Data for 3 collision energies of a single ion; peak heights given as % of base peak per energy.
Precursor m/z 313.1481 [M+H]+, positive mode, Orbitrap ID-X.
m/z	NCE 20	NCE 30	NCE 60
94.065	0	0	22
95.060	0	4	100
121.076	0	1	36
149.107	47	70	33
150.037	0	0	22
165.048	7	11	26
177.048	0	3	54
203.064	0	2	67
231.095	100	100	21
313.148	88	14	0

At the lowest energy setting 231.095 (C13H15N2S+) is the base peak; at the highest, 95.060 (C5H7N2+) is.
Q: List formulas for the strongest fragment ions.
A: 231.095 C13H15N2S+, 203.064 C11H11N2S+, 177.048 C9H9N2S+, 165.048 C8H9N2S+, 150.037 C8H8NS+, 149.107 C9H13N2+, 121.076 C7H9N2+, 95.060 C5H7N2+
Q: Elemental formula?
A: C17H20N4S
Q: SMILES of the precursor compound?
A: Cc1cccc2sc(N3CCCCC3c3cnn(C)c3)nc12
